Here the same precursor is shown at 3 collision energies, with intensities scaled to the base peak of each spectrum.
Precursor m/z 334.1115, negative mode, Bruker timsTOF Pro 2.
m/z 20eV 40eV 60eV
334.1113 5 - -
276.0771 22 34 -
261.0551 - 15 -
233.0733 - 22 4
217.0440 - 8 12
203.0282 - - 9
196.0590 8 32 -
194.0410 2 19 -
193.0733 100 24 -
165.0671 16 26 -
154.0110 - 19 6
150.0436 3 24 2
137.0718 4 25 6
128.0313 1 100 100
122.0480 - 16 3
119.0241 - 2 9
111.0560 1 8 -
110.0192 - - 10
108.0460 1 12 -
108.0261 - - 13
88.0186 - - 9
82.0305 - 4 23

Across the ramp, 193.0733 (C8H9N4O2-) is the base peak at the low end and 128.0313 (C6H4F2N-) at the high end.
Adduct: [M-H]-
Formula: C15H15F2N5O2
Smiles: Cc1c(NC(=O)C2CC(=O)N(c3cc(F)cc(F)c3)C2)nnn1C
